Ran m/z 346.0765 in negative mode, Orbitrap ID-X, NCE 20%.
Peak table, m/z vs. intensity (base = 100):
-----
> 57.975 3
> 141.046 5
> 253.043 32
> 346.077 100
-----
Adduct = [M-H]-
Formula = C18H13N5OS
Smiles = c1ccc(OCc2nnc3sc(-c4cc5ccccc5[nH]4)nn23)cc1
